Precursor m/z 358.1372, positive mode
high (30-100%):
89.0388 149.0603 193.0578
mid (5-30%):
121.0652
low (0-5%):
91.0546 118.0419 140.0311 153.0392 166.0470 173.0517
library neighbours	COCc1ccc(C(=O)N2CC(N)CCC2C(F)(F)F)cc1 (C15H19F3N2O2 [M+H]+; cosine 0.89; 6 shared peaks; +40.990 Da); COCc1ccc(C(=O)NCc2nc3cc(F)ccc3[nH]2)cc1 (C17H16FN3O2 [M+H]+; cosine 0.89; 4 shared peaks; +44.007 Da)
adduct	[M+H]+
neutral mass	357.1289
formula	C19H17F2N3O2
fragments	193.0578 C10H7F2N2+, 149.0603 C9H9O2+, 121.0652 C8H9O+, 89.0388 C7H5+
groups	amide; methoxy; benzene ring; pyrazole; aryl fluoride
smiles	COCc1ccc(C(=O)NCc2ccn(-c3c(F)cccc3F)n2)cc1
instrument	Bruker timsTOF Pro 2
collision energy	40 eV
ccs	185.9
